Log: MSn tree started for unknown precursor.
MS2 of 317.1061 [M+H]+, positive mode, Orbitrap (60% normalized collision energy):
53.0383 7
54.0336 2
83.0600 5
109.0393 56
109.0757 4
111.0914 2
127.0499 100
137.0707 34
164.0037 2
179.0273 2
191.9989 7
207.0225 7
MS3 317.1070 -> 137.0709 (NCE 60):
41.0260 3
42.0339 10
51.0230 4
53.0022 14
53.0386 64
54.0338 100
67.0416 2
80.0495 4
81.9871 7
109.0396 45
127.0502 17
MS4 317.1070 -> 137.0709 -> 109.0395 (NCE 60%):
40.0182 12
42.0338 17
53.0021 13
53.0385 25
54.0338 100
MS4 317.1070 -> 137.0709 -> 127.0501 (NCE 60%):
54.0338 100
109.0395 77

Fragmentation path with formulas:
C15H17N4O2S+ -(C8H8N2OS)-> C7H9N2O+ -(C2H4)-> C5H5N2O+
FORMULA: C15H16N4O2S
SMILES: CCn1nc(C)cc1C(=O)Nc1nc2ccc(OC)cc2s1
